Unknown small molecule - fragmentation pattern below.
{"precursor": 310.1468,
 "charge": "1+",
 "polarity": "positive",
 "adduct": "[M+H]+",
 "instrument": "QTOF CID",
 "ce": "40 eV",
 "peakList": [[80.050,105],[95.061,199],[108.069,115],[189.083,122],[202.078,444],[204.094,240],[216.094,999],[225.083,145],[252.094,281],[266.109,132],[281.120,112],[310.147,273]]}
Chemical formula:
C17H16FN5
Putative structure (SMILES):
Cc1cc(CNc2ncc(C)c(-c3ccccc3F)n2)ncn1
